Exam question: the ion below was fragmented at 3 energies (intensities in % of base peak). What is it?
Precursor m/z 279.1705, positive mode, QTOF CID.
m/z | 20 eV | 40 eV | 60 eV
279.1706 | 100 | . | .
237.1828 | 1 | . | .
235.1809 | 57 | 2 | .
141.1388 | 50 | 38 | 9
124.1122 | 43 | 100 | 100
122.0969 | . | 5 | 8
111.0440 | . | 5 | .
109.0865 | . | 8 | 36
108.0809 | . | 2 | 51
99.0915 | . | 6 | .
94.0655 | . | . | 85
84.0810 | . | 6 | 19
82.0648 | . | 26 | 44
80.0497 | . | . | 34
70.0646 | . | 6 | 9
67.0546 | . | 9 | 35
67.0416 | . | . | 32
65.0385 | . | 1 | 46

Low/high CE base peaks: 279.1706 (C15H23N2O3+) / 124.1122 (C8H14N+).
Adduct: [M+H]+
Fragments: 235.1809 C14H23N2O+, 141.1388 C8H17N2+, 124.1122 C8H14N+, 109.0865 C7H11N+, 108.0809 C7H10N+, 94.0655 C6H8N+, 84.0810 C5H10N+, 82.0648 C5H8N+
Formula: C15H22N2O3
Smiles: C1CC1N1CC(C)C(NC(=O)C2(C(=O)O)CC=CC2)C1
